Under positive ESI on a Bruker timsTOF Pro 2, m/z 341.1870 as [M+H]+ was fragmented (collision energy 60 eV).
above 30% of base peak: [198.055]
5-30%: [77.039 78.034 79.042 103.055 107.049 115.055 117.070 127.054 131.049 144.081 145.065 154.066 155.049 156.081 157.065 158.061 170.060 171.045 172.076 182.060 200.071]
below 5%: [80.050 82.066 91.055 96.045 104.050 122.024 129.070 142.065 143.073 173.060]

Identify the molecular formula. C20H24N2O3. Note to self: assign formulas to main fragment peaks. 198.055 C12H8NO2+; 170.060 C11H8NO+; 154.066 C11H8N+. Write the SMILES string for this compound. CC(CO)C1CCN(C(=O)c2cnccc2Oc2ccccc2)CC1.
